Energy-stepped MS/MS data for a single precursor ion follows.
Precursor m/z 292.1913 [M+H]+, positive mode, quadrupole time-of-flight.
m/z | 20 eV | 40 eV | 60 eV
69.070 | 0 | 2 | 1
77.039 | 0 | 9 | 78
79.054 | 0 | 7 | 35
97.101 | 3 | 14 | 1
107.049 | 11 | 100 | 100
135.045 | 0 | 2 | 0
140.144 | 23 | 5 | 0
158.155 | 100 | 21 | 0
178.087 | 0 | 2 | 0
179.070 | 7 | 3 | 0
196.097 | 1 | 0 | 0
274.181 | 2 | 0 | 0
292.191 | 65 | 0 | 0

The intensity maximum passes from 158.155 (C9H20NO+) at low energy to 107.049 (C7H7O+) at high energy.
Peak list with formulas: 158.155 C9H20NO+; 140.144 C9H18N+; 107.049 C7H7O+; 97.101 C7H13+; 79.054 C6H7+; 77.039 C6H5+. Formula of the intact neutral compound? C17H25NO3. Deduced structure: O=C(Cc1ccccc1O)N(CCO)CC1CCCCC1. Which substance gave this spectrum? N-(cyclohexylmethyl)-N-(2-hydroxyethyl)-2-(2-hydroxyphenyl)acetamide.
